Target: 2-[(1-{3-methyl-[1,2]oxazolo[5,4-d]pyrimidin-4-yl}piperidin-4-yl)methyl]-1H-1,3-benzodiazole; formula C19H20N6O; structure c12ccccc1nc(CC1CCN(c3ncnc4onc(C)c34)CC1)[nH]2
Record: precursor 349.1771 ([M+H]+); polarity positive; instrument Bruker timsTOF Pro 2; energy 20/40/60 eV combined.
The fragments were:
131.061 10 C8H7N2+
132.066 12
145.077 6 C9H9N2+
159.057 6
169.077 3 C11H9N2+
171.093 4 C11H11N2+
186.067 32 C10H8N3O+
188.082 6 C10H10N3O+
199.124 11 C13H15N2+
217.109 12 C11H13N4O+
318.137 4 C18H16N5O+
349.178 100 C19H21N6O+
Collision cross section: 182.8
